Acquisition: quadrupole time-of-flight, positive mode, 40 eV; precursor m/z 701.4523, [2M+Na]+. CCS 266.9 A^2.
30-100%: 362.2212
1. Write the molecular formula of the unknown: C21H29N3O
